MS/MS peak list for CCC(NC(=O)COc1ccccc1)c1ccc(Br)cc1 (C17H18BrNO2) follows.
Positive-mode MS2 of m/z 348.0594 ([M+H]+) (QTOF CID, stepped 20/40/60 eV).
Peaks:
{"peakList": [[168.965, 100], [196.997, 46], [117.071, 24], [107.050, 19], [118.078, 19], [152.071, 18], [77.040, 9], [90.047, 6], [89.039, 3], [79.055, 3]]}
CCS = 178.2
